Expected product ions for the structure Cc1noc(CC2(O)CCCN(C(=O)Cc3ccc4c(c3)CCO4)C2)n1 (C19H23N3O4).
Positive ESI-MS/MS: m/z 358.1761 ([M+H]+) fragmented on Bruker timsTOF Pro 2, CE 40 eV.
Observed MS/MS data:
data:
- [96.081, 52]
- [105.070, 3]
- [111.092, 7]
- [122.061, 9]
- [124.077, 4]
- [133.066, 100]
- [151.087, 2]
- [180.114, 40]
- [198.124, 7]
